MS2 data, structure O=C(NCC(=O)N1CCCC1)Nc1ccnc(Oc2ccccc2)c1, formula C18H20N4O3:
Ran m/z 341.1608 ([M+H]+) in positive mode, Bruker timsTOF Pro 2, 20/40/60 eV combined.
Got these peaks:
dominant [30-100%]:
213.0669
intermediate [5-30%]:
119.0247 / 129.1029 / 137.0355
minor [0-5%]:
77.0400 / 185.0717
Ion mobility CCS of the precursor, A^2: 187.1
